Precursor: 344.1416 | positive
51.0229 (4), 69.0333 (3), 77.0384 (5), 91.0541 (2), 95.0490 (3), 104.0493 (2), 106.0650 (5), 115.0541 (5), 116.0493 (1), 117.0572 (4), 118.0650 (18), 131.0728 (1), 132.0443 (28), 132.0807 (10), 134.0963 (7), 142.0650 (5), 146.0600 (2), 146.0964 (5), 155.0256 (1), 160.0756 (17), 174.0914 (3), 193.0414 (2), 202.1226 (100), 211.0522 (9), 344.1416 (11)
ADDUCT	[M+H]+
NEUTRAL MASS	343.1339
FORMULA	C20H22ClNO2
DIAGNOSTIC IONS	77.0384 = phenyl
SMILES	Cc1cc(Cl)ccc1OCCCC(=O)N1CCCc2ccccc21
INSTRUMENT	Orbitrap ID-X, MSn scans merged into one pseudo-MS2
COLLISION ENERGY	stepped or merged NCE 20/30/40/60
